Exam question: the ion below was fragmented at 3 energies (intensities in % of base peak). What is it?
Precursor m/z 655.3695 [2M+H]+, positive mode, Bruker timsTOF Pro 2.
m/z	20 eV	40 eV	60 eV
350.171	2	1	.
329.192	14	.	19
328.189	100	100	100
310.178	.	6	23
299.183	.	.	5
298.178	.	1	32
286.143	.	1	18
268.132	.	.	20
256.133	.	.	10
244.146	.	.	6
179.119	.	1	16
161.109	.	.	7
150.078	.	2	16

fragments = 328.189 C16H22N7O+; 310.178 C16H20N7+; 298.178 C15H20N7+; 286.143 C13H16N7O+; 268.132 C13H14N7+; 179.119 C10H15N2O+; 150.078 C6H8N5+
formula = C16H21N7O
smiles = Cc1cc(NC2CCOC2c2ccnn2C(C)C)n2ncnc2n1
